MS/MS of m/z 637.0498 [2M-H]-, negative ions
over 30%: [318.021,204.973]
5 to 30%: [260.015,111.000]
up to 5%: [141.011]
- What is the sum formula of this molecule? C12H14ClNO5S
- Structure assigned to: 2-[N-(prop-2-en-1-yl)-3-chloro-4-methoxybenzenesulfonamido]acetic acid
- Translate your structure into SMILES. C=CCN(CC(=O)O)S(=O)(=O)c1ccc(OC)c(Cl)c1
- MS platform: Bruker timsTOF Pro 2
- Energy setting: 20/40/60 eV combined
- CCS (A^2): 226.0
